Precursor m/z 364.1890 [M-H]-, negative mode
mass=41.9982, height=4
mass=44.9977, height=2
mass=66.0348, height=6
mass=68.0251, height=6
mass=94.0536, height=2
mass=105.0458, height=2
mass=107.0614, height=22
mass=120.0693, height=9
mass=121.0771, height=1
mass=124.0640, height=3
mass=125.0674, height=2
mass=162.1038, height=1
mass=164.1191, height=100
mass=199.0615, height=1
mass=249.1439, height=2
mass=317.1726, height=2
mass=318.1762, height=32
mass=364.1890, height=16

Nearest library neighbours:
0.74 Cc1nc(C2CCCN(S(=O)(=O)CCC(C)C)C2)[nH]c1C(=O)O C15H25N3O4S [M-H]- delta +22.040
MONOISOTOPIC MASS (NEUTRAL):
365.1964
What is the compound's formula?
C19H23N7O
Parent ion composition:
C19H22N7O-
Does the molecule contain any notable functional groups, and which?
urea, benzene ring, piperidine, pyrazole
Proposed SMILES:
Cc1[nH]ncc1C1CCN(C(=O)Nc2cccc(-c3ncn(C)n3)c2)CC1
Instrument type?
Orbitrap ID-X, MSn scans merged into one pseudo-MS2
Which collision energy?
stepped or merged NCE 20/30/40/60
